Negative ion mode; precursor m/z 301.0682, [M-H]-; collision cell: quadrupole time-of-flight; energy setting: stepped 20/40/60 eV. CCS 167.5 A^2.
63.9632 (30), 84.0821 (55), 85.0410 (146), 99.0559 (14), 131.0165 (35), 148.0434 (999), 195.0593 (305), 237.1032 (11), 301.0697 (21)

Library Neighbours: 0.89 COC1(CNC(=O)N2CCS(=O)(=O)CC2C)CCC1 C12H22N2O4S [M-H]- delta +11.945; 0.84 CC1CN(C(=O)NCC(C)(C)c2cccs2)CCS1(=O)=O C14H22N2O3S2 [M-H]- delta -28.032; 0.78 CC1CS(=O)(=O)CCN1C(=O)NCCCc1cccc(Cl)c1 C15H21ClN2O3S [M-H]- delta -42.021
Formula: C12H18N2O3S2
Fragments: 195.0593 C9H11N2OS-, 148.0434 C5H10NO2S-, 131.0165 C5H7O2S-, 85.0410 C3H5N2O-, 84.0821 C5H10N-
Smiles: CC1CS(=O)(=O)CCN1C(=O)NCCc1cccs1
